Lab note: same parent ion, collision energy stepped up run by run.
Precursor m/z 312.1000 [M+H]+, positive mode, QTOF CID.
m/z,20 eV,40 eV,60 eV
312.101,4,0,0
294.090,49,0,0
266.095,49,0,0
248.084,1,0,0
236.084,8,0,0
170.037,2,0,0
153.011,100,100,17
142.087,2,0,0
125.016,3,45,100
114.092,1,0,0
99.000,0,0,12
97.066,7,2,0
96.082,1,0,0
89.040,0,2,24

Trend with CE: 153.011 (C8H6ClO+) dominant early, 125.016 (C7H6Cl+) dominant late.
Q: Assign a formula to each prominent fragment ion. 294.090 C15H17ClNO3+, 266.095 C14H17ClNO2+, 153.011 C8H6ClO+, 125.016 C7H6Cl+, 89.040 C7H5+
Candidate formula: C15H18ClNO4
Identify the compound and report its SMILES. Cc1c(Cl)cccc1C(=O)NCC1(C(=O)O)CCOCC1
